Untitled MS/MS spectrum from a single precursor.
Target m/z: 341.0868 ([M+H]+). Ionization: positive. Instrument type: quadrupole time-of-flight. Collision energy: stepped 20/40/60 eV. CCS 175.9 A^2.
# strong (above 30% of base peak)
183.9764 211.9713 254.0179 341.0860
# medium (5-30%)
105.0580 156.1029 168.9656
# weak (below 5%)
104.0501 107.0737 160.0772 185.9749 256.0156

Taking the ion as [M+H]+, the neutral mass is 341.0868 - 1.0073 = 340.0795 Da.
Allowing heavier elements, C15H21BrN2O2 fits at +2.6 ppm (RDBE 6).
Here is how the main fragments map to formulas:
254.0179 C11H13BrNO+, loss of morpholine (C4H9NO)
211.9713 C8H7BrNO+, loss of C7H15NO
183.9764 C7H7BrN+, loss of C8H15NO2
168.9656 C7H6Br+, loss of C8H16N2O2
156.1029 C8H14NO2+, loss of C7H8BrN
105.0580 C7H7N+, loss of C8H15BrNO2
These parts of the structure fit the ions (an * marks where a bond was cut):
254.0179 *CCCC(=O)Nc1ccc(Br)cc1C
211.9713 *C(=O)Nc1ccc(Br)cc1C
183.9764 *Nc1ccc(Br)cc1C
168.9656 *c1ccc(Br)cc1C
Best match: Cc1cc(Br)ccc1NC(=O)CCCN1CCOCC1 [C15H21BrN2O2]
Be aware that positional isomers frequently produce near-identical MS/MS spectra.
